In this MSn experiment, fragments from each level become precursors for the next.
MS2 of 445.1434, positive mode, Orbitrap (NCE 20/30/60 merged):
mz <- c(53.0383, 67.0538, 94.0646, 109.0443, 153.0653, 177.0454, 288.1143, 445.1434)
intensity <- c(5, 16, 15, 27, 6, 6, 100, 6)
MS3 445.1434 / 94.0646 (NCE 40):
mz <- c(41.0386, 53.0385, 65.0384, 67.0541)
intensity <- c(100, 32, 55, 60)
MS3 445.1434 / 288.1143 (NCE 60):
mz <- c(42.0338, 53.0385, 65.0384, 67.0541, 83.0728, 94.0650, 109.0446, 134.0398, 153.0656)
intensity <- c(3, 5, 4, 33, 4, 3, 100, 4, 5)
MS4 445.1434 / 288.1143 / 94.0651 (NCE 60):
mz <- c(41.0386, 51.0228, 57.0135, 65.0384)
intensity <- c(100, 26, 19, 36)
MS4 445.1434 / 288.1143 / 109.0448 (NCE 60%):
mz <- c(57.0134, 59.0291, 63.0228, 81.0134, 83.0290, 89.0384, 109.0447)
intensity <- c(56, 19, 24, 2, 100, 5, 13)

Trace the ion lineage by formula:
C22H23ClFN4O3+, minus C16H15ClFN3O3 gives C6H8N+
C22H23ClFN4O3+, minus C7H8ClNO gives C15H15FN3O2+, minus C9H7FN2O2 gives C6H8N+
C22H23ClFN4O3+, minus C7H8ClNO gives C15H15FN3O2+, minus C8H9N3O2 gives C7H6F+
Ion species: [M+H]+
What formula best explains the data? C22H22ClFN4O3
Structure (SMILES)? COc1ccc(Cl)cc1NC(=O)N1CCCC(c2nnc(Cc3ccc(F)cc3)o2)C1
